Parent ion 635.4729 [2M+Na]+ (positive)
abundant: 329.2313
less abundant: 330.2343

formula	C17H30N4O
fragments	329.2313 C17H30N4NaO+
instrument	Bruker timsTOF Pro 2
collision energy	60 eV
ccs	265.0
